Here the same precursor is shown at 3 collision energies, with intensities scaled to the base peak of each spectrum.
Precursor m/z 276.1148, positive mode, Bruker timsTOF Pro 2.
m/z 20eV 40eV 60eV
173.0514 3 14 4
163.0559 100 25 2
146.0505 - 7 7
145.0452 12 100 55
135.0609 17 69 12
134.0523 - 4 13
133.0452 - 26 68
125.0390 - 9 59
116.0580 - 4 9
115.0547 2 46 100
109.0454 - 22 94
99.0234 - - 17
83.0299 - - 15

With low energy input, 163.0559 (C10H8FO+) is the prominent product ion; with high energy input, 115.0547 (C9H7+) is.
What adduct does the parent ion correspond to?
[M+H]+
Formula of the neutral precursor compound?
C14H14FN3O2
Output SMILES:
Cc1noc(CNC(=O)C2CC2c2cccc(F)c2)n1
